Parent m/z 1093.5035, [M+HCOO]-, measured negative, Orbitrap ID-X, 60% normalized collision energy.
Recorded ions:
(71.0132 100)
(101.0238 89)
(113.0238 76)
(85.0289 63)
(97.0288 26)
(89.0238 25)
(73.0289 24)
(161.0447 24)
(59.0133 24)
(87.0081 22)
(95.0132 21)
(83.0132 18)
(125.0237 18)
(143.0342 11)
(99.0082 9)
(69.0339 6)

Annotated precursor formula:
C51H81O25-
Peak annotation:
161.0447 C6H9O5-; 113.0238 C5H5O3-; 101.0238 C4H5O3-; 97.0288 C5H5O2-; 89.0238 C3H5O3-; 85.0289 C4H5O2-; 73.0289 C3H5O2-; 71.0132 C3H3O2-
Seeing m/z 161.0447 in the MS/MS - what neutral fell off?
C45H72O20
Diagnostic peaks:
113.0238 = hexuronic-acid or hexose ring fragment; 59.0133 = acetate or sugar cross-ring ion
Q: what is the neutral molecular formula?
C50H80O23
Identify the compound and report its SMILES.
CC1CCC2(OC1)OC1CC3C4CCC5CC(OC6OC(CO)C(OC7OC(CO)C(O)C(OC8OCC(O)C(O)C8O)C7OC7OC(CO)C(O)C(O)C7O)C(O)C6O)CCC5(C)C4CC(=O)C3(C)C1C2C
Annotated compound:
Terrestrosin D
